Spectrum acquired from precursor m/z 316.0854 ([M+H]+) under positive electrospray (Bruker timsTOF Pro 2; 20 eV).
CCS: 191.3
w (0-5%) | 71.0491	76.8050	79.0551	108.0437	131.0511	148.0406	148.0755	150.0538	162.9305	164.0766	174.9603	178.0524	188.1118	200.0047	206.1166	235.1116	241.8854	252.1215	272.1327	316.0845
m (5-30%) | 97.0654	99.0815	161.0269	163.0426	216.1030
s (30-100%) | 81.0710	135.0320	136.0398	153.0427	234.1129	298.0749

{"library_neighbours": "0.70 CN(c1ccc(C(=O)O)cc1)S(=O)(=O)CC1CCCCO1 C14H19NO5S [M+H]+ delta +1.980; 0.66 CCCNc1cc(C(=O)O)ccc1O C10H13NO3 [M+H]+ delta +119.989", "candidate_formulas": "C13H17NO6S (+1.5 ppm), C13H15ClFN3O3 (-1.5 ppm), C8H19Cl2N7S (-5.9 ppm); 56 CHNOPSFCl formulas within 10 ppm", "formula": "C13H17NO6S", "precursor_ion": "C13H18NO6S+", "fragments": "298.0749 C13H16NO5S+; 163.0426 C6H11O3S+; 161.0269 C6H9O3S+; 153.0427 C7H7NO3+; 136.0398 C7H6NO2+; 135.0320 C7H5NO2+; 97.0654 C6H9O+; 81.0710 C6H9+", "rdbe": "6", "smiles": "O=C(O)c1cccc(NS(=O)(=O)CC2CCCCO2)c1O"}
